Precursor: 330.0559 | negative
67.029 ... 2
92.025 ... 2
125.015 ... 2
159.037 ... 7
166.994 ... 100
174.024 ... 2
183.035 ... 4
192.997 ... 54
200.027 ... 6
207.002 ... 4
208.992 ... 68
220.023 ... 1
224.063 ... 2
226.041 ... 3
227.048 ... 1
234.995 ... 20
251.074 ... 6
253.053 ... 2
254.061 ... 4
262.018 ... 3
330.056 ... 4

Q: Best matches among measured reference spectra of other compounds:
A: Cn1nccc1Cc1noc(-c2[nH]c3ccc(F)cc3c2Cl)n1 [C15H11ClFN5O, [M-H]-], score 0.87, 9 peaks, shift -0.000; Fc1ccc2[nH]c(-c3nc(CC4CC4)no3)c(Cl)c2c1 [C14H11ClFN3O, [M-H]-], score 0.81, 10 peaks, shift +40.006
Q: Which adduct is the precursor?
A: [M-H]-
Q: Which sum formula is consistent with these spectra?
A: C15H11ClFN5O
Q: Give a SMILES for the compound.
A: C(C)(c1noc(-c2[nH]c3ccc(F)cc3c2Cl)n1)n1ccnc1
Q: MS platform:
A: Bruker timsTOF Pro 2
Q: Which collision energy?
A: 40 eV
Q: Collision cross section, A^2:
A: 186.2
